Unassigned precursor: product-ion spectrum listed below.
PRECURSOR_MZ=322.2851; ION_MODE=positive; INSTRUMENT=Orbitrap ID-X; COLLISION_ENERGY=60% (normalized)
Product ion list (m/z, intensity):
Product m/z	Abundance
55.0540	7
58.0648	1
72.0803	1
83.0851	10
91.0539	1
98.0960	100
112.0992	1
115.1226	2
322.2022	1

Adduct [M+H]+ -> M = 322.2851 - 1.0073 = 321.2778 Da
Taking C19H35N3O from the 3 candidates at 5 ppm (-0.6 ppm error, RDBE 4).
Working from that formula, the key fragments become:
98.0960 C6H12N+, loss of C13H24N2O
83.0851 C6H11+, loss of C13H25N3O
55.0540 C4H7+, loss of C15H29N3O
Likely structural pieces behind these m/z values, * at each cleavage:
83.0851 *CC1CCCC1
55.0540 *CCCC*
Match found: C19H35N3O / C1(C)CN(C)CCN1CC1CCN(C(=O)CC2CCCC2)CC1
